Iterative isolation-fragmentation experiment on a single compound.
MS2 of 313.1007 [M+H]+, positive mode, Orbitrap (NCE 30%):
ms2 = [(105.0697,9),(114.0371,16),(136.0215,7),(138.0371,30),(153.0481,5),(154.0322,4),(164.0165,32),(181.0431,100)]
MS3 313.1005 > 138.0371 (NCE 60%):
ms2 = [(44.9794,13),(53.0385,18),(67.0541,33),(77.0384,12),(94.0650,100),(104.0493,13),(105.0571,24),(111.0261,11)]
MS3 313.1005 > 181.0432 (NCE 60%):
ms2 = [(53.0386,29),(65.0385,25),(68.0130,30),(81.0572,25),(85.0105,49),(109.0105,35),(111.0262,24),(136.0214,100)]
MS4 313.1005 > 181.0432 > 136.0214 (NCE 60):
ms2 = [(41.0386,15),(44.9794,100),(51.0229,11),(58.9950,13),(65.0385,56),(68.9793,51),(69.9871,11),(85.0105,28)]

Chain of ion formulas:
C17H17N2O2S+ -(C10H9NO2)-> C7H8NS+
C17H17N2O2S+ -(C9H8O)-> C8H9N2OS+ -(CH3NO)-> C7H6NS+
{"formula": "C17H16N2O2S", "name": "2-(4-METHYLPHENYL)-N-[3-(5-METHYLTHIOPHEN-2-YL)-1,2-OXAZOL-5-YL]ACETAMIDE", "smiles": "Cc1ccc(CC(=O)Nc2cc(-c3ccc(C)s3)no2)cc1"}
